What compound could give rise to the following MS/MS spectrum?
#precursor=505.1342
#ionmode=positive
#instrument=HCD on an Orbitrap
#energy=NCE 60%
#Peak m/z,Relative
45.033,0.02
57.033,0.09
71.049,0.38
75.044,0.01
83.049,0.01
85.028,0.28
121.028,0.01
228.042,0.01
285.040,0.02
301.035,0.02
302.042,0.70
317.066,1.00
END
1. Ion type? [M+H]+
2. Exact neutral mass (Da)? 504.1268
3. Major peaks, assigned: 317.066 C16H13O7+; 302.042 C15H10O7+; 85.028 C4H5O2+; 71.049 C4H7O+; 57.033 C3H5O+
4. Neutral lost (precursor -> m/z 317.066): C8H12O5
5. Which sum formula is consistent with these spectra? C24H24O12
6. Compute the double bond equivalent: 13
7. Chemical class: Flavonoids / Flavonoid glycosides
8. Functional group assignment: ester, phenol, alcohol, methoxy, glycoside, benzene ring
9. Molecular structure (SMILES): c1cc(-c2oc3c(OC(C)=O)c(OC)cc(O)c3c(=O)c2OC2OC(C)C(O)C(O)C2O)ccc1O
